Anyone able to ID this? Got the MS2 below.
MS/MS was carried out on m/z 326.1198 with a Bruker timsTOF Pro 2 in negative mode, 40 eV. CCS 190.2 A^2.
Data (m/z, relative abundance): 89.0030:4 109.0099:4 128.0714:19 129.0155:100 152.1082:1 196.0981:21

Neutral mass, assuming [M-H]-: 326.1198 + 1.0073 = 327.1271 Da.
Taking C16H19F2NO4 from the 47 candidates at 10 ppm (-3.5 ppm error, RDBE 7).
How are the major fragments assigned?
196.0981 C10H14NO3-, loss of C6H4F2O
129.0155 C6H3F2O-, loss of C10H15NO3
128.0714 C6H10NO2-, loss of C10H8F2O2
109.0099 C6H2FO-, loss of C10H16FNO3
89.0030 C6HO-, loss of C10H17F2NO3
Structural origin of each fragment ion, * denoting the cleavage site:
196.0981 *CCCC(=O)N1CCC(C(=O)O)CC1
129.0155 *Oc1ccc(F)cc1F
128.0714 *N1CCC(C(=O)O)CC1
Output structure O=C(O)C1CCN(C(=O)CCCOc2ccc(F)cc2F)CC1, formula C16H19F2NO4.
